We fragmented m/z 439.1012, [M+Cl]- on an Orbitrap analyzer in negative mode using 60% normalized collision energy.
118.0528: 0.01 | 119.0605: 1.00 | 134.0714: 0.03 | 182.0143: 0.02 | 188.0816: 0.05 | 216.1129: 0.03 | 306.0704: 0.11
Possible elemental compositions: C19H21FN4O3S (-0.1 ppm), C10H23F2N8O3PS (-0.4 ppm), C14H24F4N4OS2 (-2.4 ppm), C14H30ClN2O5PS (+4.1 ppm); 80 CHNOPSFCl formulas within 5 ppm. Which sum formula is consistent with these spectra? C19H21FN4O3S. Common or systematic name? 5-(5-CYCLOBUTYL-1,3,4-OXADIAZOL-2-YL)-N-[(2-FLUOROPHENYL)METHYL]-2,4-DIMETHYL-1H-PYRROLE-3-SULFONAMIDE. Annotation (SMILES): Cc1[nH]c(-c2nnc(C3CCC3)o2)c(C)c1S(=O)(=O)NCc1ccccc1F.
